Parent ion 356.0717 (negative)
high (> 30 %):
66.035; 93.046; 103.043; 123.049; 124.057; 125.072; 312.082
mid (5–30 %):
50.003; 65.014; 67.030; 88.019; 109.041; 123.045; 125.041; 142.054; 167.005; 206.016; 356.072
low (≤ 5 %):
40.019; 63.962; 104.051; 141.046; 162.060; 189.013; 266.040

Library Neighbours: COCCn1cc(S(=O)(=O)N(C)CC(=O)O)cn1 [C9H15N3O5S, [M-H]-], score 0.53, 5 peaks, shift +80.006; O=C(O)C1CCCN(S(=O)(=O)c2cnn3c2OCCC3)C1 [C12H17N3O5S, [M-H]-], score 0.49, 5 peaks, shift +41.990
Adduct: [M-H]-
Neutral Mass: 357.0795
Candidate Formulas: C12H18F3N3O2S2 (-0.8 ppm), C14H16FN3O5S (-1.4 ppm), C13H22F2NO2PS2 (-2.2 ppm); 55 CHNOPSFCl formulas within 5 ppm
Formula: C14H16FN3O5S
Neutral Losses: CO2 (carbon dioxide) to 312.082
Smiles: COCCn1cc(S(=O)(=O)Nc2c(F)ccc(C)c2C(=O)O)cn1
Instrument: Orbitrap ID-X, MSn scans merged into one pseudo-MS2
Collision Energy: stepped or merged NCE 20/30/40/60
